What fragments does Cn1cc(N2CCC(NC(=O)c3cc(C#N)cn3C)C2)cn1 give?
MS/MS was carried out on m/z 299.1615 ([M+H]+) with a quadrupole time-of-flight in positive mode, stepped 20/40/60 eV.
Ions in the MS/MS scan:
78.0355, 125
105.0456, 75
108.0565, 107
123.0941, 71
133.0404, 615
150.1031, 330
166.1215, 73
299.1618, 999
